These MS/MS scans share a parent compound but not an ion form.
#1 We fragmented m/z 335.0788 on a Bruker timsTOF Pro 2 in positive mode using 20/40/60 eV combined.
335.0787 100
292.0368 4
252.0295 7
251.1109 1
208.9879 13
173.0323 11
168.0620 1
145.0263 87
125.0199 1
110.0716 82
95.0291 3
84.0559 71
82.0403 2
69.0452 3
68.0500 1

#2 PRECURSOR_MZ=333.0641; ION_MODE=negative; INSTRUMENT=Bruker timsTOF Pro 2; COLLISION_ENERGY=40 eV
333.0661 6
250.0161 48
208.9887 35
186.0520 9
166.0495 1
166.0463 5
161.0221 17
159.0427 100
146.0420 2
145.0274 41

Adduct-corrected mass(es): 334.0715 from 335.0788 as [M+H]+; 334.0714 from 333.0641 as [M-H]-.
Question: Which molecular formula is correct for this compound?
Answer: C12H13F3N4O2S
Question: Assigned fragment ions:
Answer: from the [M-H]- precursor, 250.0161 C9H7F3NO2S-; 208.9887 C7H4F3O2S-; 145.0274 C7H4F3-
Question: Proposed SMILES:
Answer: CC(NS(=O)(=O)c1ccc(C(F)(F)F)cc1)c1nncn1C
